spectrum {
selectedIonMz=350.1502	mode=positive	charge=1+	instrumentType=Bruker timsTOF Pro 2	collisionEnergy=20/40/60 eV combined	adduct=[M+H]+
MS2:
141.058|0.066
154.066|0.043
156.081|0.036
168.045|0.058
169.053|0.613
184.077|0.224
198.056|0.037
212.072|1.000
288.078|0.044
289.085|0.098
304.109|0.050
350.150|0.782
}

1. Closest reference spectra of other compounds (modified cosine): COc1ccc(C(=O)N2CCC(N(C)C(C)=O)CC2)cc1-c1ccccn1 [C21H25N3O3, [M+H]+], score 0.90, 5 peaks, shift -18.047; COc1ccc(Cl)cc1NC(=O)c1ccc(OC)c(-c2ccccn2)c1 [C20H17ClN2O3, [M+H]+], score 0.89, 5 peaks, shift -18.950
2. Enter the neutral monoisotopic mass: 349.1426
3. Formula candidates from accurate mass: C12H21ClFN7O2 (0.0 ppm), C20H19N3O3 (+0.8 ppm), C16H23F3NO2P (+3.1 ppm); 65 CHNOPSFCl formulas within 10 ppm
4. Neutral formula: C20H19N3O3
5. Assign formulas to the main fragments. 212.072 C13H10NO2+; 184.077 C12H10NO+; 169.053 C11H7NO+; 168.045 C11H6NO+; 141.058 C10H7N+
6. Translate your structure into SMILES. CCOc1ncccc1NC(=O)c1ccc(OC)c(-c2ccccn2)c1
